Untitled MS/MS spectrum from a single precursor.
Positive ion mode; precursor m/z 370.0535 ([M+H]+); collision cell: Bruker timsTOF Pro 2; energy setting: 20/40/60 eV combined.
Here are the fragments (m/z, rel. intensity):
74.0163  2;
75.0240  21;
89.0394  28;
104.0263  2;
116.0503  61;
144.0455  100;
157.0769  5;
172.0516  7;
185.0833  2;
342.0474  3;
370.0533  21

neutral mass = 369.0451
precursor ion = C17H13ClN5OS+
fragments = 116.0503 C8H6N+; 89.0394 C7H5+; 75.0240 C6H3+
formula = C17H12ClN5OS
rdbe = 14
groups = amide; benzene ring; thiazole; aryl chloride
smiles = CN(C(=O)c1cccc(-n2ccnn2)c1)c1nc2ccc(Cl)cc2s1
